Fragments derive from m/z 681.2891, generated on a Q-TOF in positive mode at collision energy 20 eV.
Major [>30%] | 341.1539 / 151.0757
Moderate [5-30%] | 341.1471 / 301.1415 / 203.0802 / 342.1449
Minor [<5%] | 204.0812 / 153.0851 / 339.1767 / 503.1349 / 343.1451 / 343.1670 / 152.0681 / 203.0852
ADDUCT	[2M+H]+
FORMULA	C19H20N2O4
GROUPS	amide; methoxy; nitrile; benzene ring
SMILES	COc1ccc(CN(C)C(=O)COc2ccccc2C#N)c(OC)c1
